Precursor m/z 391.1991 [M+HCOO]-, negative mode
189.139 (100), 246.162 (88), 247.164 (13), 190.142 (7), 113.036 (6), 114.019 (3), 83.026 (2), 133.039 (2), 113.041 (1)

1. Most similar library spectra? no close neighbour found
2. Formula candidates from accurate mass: C18H26N4O3 (+1.2 ppm), C18H34O2S2 (+2.5 ppm), C17H30O7 (+5.0 ppm); 28 CHNOPSFCl formulas within 10 ppm
3. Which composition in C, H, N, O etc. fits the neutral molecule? C18H26N4O3
4. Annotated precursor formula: C19H27N4O5-
5. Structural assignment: CC(=O)NCC(=O)NCC(=O)Nc1cccc(N2CCCCCC2)c1
6. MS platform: Bruker timsTOF Pro 2
7. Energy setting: 60 eV
8. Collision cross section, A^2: 199.2
